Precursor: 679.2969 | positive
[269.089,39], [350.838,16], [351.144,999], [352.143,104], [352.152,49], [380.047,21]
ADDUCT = [2M+Na]+
FORMULA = C17H20N4O3
PRECURSOR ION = C34H40N8NaO6+
FRAGMENTS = 351.144 C17H20N4NaO3+
INSTRUMENT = Bruker timsTOF Pro 2
COLLISION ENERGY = 40 eV
CCS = 253.0
